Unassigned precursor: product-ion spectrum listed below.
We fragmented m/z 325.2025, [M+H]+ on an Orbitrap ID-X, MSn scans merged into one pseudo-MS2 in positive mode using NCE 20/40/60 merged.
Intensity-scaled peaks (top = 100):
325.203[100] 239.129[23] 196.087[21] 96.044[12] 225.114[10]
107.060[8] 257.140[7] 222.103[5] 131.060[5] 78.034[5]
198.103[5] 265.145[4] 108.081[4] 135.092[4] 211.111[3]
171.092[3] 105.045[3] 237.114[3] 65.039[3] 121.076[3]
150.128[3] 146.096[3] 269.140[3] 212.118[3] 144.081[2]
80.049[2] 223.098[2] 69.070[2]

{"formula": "C19H24N4O", "smiles": "CC(C)C1CN(c2nc(-c3ccccn3)nc3c2CCC3)CCO1"}
